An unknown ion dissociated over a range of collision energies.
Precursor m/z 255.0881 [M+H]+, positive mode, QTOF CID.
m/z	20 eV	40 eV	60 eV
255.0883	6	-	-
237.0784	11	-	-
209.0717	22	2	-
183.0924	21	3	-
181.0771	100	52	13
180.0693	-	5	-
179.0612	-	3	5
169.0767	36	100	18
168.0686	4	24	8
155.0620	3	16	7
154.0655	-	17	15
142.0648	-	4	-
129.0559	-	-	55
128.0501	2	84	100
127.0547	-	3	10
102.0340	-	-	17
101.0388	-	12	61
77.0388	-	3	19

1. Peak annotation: 237.0784 C13H9N4O+; 129.0559 C9H7N+; 128.0501 C9H6N+; 77.0388 C6H5+
2. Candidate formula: C13H10N4O2
3. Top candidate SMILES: Cc1c(C(=O)O)nnn1-c1cccc2cccnc12
